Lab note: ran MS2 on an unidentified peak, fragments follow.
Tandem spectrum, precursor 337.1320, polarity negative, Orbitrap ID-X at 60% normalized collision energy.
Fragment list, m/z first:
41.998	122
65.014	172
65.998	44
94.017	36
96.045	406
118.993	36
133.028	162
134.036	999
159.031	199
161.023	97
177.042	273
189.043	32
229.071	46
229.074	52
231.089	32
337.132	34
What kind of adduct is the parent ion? [M-H]-. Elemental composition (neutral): C18H18N4O3. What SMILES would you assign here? O=C(NCC1(C(O)c2ccccc2)CC1)c1c[nH]n2c(=O)ccnc12. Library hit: N-({1-[hydroxy(phenyl)methyl]cyclopropyl}methyl)-7-oxo-4H,7H-pyrazolo[1,5-a]pyrimidine-3-carboxamide.
